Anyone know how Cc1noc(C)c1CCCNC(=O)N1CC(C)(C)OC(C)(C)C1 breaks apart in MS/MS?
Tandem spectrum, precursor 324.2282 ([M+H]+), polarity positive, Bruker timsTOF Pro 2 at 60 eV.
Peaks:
mass | 67.054 | 68.049 | 69.070 | 70.065 | 72.081 | 79.055 | 80.049 | 81.057 | 81.070 | 82.065 | 84.081 | 94.065 | 96.081 | 109.101 | 111.105 | 126.128
Intensity | 13 | 14 | 10 | 88 | 12 | 14 | 10 | 10 | 15 | 100 | 13 | 16 | 98 | 12 | 40 | 74
CCS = 172.6
